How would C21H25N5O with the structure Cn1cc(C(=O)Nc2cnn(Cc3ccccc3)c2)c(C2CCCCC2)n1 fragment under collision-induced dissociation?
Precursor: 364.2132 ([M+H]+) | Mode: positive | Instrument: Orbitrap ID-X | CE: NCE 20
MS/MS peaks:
91.0540;0.385 = C7H7+
157.0759;0.022 = C10H9N2+
165.1384;0.064 = C10H17N2+
189.1020;0.033 = C11H13N2O+
191.1177;0.423 = C11H15N2O+
255.1854;0.169
272.1504;0.056 = C14H18N5O+
364.2124;1.000 = C21H26N5O+
